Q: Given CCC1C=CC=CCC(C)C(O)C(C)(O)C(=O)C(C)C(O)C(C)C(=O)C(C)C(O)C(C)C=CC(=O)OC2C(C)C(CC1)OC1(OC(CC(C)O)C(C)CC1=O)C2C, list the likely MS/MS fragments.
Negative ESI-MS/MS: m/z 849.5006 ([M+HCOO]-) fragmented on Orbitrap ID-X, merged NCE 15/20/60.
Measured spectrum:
intense (over 30%)	109.0291, 113.0605, 129.0554, 135.0811, 243.1225
moderate (5 to 30%)	71.0134, 81.0342, 587.3581
